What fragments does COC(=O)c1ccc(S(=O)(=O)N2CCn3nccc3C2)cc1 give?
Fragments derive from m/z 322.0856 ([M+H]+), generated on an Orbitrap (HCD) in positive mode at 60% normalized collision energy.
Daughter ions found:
68.0366 8
68.0491 8
81.0444 33
94.0522 57
95.0483 24
95.0600 100
96.0679 51
103.0175 28
105.0332 31
111.0438 9
120.0203 7
122.0710 63
123.0788 9
135.0439 41
153.0545 12
163.0502 40
